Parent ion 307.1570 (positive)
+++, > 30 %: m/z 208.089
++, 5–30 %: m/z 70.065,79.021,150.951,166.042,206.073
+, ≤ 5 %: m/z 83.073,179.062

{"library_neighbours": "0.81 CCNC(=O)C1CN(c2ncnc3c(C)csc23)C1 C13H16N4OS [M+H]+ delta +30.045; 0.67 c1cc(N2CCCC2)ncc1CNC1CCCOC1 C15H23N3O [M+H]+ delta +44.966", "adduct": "[M+H-H2O]+", "neutral_mass": "324.1605", "candidate_formulas": "C17H25ClN2O2 (-0.5 ppm), C12H22F2N4O4 (-1.9 ppm), C10H25ClN8S (-2.6 ppm); 14 CHNOPSFCl formulas within 5 ppm", "formula": "C17H25ClN2O2", "fragments": "208.089 C12H15ClN+, 206.073 C12H13ClN+, 166.042 C9H9ClN+", "smiles": "c1cc(C(O)C2CCN(C(=O)NCC(C)C)CC2)ccc1Cl", "instrument": "Orbitrap ID-X", "collision_energy": "NCE 30"}
